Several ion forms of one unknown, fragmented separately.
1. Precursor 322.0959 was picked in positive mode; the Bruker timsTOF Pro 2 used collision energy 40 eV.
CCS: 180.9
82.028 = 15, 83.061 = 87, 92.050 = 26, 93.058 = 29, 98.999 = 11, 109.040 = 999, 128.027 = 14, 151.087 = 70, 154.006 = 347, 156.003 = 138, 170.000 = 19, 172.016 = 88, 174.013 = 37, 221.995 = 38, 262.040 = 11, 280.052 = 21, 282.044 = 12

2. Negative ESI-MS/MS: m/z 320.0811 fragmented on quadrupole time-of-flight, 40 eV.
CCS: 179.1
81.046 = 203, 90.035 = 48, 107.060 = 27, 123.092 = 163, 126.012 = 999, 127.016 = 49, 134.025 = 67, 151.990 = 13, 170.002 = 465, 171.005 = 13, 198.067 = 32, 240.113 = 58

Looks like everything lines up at 321.0886 from 322.0959 as [M+H]+, 321.0884 from 320.0811 as [M-H]- neutral.
{"formula": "C15H16ClN3O3", "fragments": "from the [M-H]- precursor, 170.002 C7H5ClNO2-; 134.025 C7H4NO2-; 126.012 C6H5ClN-; 123.092 C7H11N2-; 81.046 C4H5N2-", "smiles": "n1cc(C(=O)Nc2ccc(C(=O)O)c(Cl)c2)c(C)n1C(C)C", "name": "2-chloro-4-[5-methyl-1-(propan-2-yl)-1H-pyrazole-4-amido]benzoic acid"}
